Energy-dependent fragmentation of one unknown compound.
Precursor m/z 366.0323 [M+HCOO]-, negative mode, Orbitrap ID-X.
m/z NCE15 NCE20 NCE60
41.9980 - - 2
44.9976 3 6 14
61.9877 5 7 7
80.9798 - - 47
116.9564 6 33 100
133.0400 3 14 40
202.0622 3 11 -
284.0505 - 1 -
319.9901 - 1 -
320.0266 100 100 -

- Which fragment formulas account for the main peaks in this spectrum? 320.0266 C14H11ClN3O2S-; 202.0622 C10H8N3O2-; 80.9798 C4HS-
- Neutral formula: C14H12ClN3O2S
- Best-matching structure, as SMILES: O=C(NCCn1cc(-c2ccoc2)cn1)c1ccc(Cl)s1
